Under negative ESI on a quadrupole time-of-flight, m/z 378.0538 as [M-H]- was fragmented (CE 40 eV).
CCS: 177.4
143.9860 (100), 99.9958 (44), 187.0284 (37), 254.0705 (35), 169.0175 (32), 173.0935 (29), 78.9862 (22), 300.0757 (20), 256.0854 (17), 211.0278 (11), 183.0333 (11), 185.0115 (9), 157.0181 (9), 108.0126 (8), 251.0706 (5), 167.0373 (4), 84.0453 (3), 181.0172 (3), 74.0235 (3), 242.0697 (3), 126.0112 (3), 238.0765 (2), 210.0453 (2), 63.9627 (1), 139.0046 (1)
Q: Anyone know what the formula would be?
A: C13H18ClN3O6S
Q: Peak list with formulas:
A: 300.0757 C12H15ClN3O4-; 173.0935 C7H13N2O3-; 169.0175 C7H6ClN2O-; 99.9958 C4H3ClN-; 78.9862 CH3O2S-
Q: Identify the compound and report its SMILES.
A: CS(=O)(=O)N(CC(=O)O)CC1CN(C(=O)c2cc(Cl)c[nH]2)CCO1
